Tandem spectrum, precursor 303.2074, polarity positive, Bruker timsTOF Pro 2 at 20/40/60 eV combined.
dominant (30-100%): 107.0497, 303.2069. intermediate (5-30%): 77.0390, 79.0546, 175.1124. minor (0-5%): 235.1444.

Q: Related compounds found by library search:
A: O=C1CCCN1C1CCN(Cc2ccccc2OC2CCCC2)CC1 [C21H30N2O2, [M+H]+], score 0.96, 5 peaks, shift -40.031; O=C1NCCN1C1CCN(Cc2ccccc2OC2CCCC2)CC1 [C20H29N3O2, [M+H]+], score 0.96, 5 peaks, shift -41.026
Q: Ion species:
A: [M+H]+
Q: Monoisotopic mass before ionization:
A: 302.1994
Q: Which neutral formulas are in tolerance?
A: C18H26N2O2 (+2.3 ppm), C16H31O3P (-3.2 ppm), C17H31ClO2 (-3.8 ppm), C13H26F4N2O (+6.6 ppm), C11H23FN8O (+7.4 ppm); 11 CHNOPSFCl formulas within 10 ppm
Q: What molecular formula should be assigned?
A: C18H26N2O2
Q: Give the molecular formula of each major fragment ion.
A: 235.1444 C13H19N2O2+, 175.1124 C12H15O+, 107.0497 C7H7O+, 79.0546 C6H7+, 77.0390 C6H5+
Q: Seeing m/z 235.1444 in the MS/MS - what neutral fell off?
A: C5H8
Q: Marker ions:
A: 77.0390 = phenyl
Q: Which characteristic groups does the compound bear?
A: amide; tertiary amine; benzene ring; pyrrolidine
Q: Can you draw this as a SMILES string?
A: CC1CN(Cc2ccccc2OC2CCCC2)CC1C(N)=O
